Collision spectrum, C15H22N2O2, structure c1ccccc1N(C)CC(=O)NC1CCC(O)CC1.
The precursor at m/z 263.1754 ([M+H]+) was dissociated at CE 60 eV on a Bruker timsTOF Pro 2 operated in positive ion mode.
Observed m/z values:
77.039 60 C6H5+
79.055 9 C6H7+
91.054 14 C7H7+
92.050 5 C6H6N+
93.057 5 C6H7N+
93.070 5
94.065 3 C6H8N+
103.055 14 C8H7+
104.050 33 C7H6N+
105.058 38 C7H7N+
118.065 16 C8H8N+
120.081 100 C8H10N+
